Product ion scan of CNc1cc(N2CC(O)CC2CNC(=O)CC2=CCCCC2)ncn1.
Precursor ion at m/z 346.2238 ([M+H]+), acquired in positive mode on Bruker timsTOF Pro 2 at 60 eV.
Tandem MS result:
- 207.1241:100
- 149.0828:58
- 189.1137:54
- 95.0863:36
- 81.0451:33
- 145.0771:30
- 123.0570:26
- 163.0970:24
- 167.0931:22
- 104.0499:21
- 95.0610:20
- 82.0653:19
- 137.0828:18
- 125.0829:16
- 147.0784:14
Ion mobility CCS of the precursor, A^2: 189.5
